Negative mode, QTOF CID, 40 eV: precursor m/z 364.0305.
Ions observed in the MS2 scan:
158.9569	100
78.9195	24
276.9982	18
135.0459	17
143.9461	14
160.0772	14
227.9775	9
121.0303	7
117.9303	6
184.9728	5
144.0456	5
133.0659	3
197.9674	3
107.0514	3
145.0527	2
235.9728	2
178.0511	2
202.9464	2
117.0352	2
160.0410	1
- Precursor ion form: [M-H]-
- Which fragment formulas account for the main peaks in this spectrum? 158.9569 C4H4BrN2-; 135.0459 C8H7O2-; 78.9195 Br-
- Motif-indicating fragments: 78.9195 = bromide
- Formula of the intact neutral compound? C15H16BrN3O3
- Canonical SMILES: Cc1n[nH]c(C(=O)N2CCOC(c3cccc(O)c3)C2)c1Br
